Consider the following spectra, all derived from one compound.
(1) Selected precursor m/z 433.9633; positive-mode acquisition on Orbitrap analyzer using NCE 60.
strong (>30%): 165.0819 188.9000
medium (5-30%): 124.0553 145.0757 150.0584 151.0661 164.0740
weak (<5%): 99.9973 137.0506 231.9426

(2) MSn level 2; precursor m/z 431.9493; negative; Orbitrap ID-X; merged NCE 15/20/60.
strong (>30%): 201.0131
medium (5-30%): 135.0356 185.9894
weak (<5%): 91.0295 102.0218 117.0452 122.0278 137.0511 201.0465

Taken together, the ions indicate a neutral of 432.9560 from 433.9633 as [M+H]+; 432.9566 from 431.9493 as [M-H]-.
formula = C14H13BrFN3O3S2
smiles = CN1c2ccc(F)cc2N(CCNC(=O)c2cc(Br)cs2)S1(=O)=O
